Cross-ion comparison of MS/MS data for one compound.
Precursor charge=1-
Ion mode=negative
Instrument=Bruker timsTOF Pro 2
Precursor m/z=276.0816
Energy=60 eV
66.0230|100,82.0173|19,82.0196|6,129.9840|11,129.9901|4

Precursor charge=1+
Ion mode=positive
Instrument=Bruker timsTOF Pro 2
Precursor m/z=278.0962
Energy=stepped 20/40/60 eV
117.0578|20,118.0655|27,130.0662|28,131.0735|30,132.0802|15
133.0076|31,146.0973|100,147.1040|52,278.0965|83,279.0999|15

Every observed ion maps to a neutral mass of 277.0889 from 276.0816 as [M-H]-; 277.0889 from 278.0962 as [M+H]+.
Determine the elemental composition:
C13H15N3O2S
Key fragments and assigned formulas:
from the [M+H]+ precursor, 147.1040 C10H13N+; 146.0973 C10H12N+; 133.0076 C3H5N2O2S+; 131.0735 C9H9N+; 130.0662 C9H8N+
Name:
3-methyl-1-(1H-pyrazole-4-sulfonyl)-1,2,3,4-tetrahydroquinoline
Enter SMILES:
CC1Cc2ccccc2N(S(=O)(=O)c2cn[nH]c2)C1
